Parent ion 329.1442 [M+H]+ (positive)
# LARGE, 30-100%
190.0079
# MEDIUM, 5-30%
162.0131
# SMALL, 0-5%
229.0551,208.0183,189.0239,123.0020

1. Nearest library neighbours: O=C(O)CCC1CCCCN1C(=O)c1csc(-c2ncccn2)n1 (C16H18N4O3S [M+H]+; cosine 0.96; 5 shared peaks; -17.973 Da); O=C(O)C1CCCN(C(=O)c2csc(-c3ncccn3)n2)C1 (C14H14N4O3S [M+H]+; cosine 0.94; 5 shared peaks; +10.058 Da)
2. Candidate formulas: C12H15F3N8 (-0.8 ppm), C17H20N4OS (+3.5 ppm), C16H19F3N2O2 (-9.0 ppm); 47 CHNOPSFCl formulas within 10 ppm
3. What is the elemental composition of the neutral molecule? C17H20N4OS
4. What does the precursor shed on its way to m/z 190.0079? C9H17N
5. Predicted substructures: amide, thiazole, pyrimidine
6. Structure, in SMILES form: C1CCCCC1N(C(=O)c1csc(-c2ncccn2)n1)C1CC1
7. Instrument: Bruker timsTOF Pro 2
8. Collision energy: 40 eV
9. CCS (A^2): 179.4
